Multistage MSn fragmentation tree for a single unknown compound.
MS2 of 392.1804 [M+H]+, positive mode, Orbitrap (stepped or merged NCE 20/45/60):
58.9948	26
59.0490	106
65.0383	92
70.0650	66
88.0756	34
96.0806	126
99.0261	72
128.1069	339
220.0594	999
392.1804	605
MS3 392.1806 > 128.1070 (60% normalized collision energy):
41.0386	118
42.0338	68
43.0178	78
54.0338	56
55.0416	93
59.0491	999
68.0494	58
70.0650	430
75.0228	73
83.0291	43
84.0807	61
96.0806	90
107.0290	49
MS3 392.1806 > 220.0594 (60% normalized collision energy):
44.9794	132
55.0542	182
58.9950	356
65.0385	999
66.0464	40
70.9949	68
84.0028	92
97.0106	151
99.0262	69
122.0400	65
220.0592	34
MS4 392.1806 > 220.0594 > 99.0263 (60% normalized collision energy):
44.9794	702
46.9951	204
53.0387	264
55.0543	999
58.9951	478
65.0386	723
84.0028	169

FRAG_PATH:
C20H27FN3O2S+ -(C13H13FN2OS)-> C7H14NO+
C20H27FN3O2S+ -(C8H16N2O2)-> C12H11FNS+
1. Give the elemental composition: C20H26FN3O2S
2. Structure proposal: COCCN1CCC(NC(=O)C(C)(C)c2csc(-c3ccccc3F)n2)C1
